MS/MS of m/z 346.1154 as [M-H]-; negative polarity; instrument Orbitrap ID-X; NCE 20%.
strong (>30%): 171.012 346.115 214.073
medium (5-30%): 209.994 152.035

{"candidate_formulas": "C13H19F2N5O2S (-0.2 ppm), C15H17N5O5 (-0.8 ppm), C16H18FN5OS (+3.1 ppm), C17H27Cl2NS (-4.2 ppm), C15H20ClF2N3O2 (+4.2 ppm); 34 CHNOPSFCl formulas within 5 ppm", "formula": "C15H17N5O5", "fragments": "214.073 C10H8N5O-", "np_class": "Alkaloids > Pseudoalkaloids > Purine alkaloids", "smiles": "OCC1OC(n2cnc3c(NCc4ccco4)ncnc32)C(O)C1O", "name": "Kinetin riboside"}
